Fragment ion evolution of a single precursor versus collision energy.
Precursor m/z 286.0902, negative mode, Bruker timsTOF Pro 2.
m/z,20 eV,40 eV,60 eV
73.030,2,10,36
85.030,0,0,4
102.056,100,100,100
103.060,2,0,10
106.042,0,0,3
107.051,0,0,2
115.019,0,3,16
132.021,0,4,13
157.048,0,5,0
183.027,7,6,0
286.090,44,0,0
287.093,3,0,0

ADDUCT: [M-H]-
FRAGMENTS: 132.021 C8H4O2-; 115.019 C8H3O-; 102.056 C4H8NO2-; 73.030 C3H5O2-
FORMULA: C13H15F2NO4
SMILES: CC(CNC(=O)Cc1ccc(OC(F)F)cc1)C(=O)O
